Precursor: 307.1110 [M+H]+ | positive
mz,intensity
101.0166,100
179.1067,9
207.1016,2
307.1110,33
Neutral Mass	306.1038
Formula	C15H18N2O3S
Fragments	179.1067 C11H15O2+; 101.0166 C3H5N2S+
Name	2-(3,4-diethoxyphenyl)-N-(1,3-thiazol-2-yl)acetamide
Smiles	CCOc1ccc(CC(=O)Nc2nccs2)cc1OCC
Instrument	Orbitrap ID-X
Collision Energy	NCE 20%
